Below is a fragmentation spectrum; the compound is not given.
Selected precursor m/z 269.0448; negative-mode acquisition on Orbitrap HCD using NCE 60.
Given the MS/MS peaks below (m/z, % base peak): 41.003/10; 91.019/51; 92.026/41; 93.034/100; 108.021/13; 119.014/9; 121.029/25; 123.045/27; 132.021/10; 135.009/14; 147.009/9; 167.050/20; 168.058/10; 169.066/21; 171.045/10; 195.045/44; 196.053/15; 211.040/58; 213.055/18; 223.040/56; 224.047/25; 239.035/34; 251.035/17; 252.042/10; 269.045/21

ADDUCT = [M-H]-
NEUTRAL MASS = 270.0528
PRECURSOR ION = C15H9O5-
FRAGMENTS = 252.042 C15H8O4-, 251.035 C15H7O4-, 224.047 C14H8O3-, 223.040 C14H7O3-, 132.021 C8H4O2-, 93.034 C6H5O-, 92.026 C6H4O-, 91.019 C6H3O-
NEUTRAL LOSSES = H2O (water) to 251.035
FORMULA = C15H10O5
RDBE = 11
CLASS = Phenylpropanoids and polyketides > Flavonoids > Flavones
NP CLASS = Shikimates and Phenylpropanoids > Flavonoids
GROUPS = phenol; benzene ring
SMILES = c1cc(-c2oc3cc(O)ccc3c(=O)c2O)ccc1O
NAME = 3,7,4'-Trihydroxyflavone
